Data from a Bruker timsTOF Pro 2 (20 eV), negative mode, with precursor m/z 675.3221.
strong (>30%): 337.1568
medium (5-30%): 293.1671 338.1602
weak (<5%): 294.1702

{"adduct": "[2M-H]-", "neutral_mass": "338.1642", "formula": "C17H23FN2O4", "fragments": "337.1568 C17H22FN2O4-, 293.1671 C16H22FN2O2-", "rdbe": "7", "smiles": "CC(C(=O)O)C(=O)NC(C)c1cc(F)ccc1N1CCC(O)CC1"}
